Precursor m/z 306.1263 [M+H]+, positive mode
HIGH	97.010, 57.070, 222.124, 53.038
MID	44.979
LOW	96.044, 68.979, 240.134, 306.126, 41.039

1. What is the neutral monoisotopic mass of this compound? 305.1198
2. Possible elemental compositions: C15H19N3O2S (-2.5 ppm), C16H20NO3P (+3.1 ppm), C23H15N (-4.7 ppm), C15H16FN3O3 (+4.8 ppm), C8H19N9S2 (-4.8 ppm); 22 CHNOPSFCl formulas within 5 ppm
3. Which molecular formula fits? C15H19N3O2S
4. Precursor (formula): C15H20N3O2S+
5. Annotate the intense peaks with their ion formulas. 222.124 C11H16N3O2+; 97.010 C5H5S+; 57.070 C4H9+
6. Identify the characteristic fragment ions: 57.070 = butyl cation
7. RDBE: 8
8. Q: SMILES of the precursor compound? CC(C)(C)c1noc(C2CC(=O)N(Cc3cccs3)C2)n1
9. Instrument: Orbitrap ID-X, MSn scans merged into one pseudo-MS2
10. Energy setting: NCE 15/20/40/60 merged
